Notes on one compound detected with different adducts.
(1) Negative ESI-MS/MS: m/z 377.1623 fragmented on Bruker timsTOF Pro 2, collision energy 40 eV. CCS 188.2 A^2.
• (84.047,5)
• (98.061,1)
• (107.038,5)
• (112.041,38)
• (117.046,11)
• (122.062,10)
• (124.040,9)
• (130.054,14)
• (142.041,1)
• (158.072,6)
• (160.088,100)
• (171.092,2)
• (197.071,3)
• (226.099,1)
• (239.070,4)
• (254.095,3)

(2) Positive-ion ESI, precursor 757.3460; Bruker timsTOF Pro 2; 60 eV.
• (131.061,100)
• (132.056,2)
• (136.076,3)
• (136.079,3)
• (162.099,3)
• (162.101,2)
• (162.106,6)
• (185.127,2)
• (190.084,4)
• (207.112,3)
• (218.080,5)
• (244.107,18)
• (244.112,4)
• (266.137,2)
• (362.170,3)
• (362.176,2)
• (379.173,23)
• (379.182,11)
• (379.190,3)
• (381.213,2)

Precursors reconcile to 378.1696 from 377.1623 as [M-H]-, 378.1694 from 757.3460 as [2M+H]+.
formula	C21H22N4O3
fragments	from the [M-H]- precursor, 160.088 C9H10N3-; 130.054 C8H6N2-; 122.062 C7H8NO-; 117.046 C7H5N2-; 112.041 C5H6NO2-
smiles	COc1cccc(N2CC(C(=O)N(C)Cc3nc4ccccc4[nH]3)CC2=O)c1
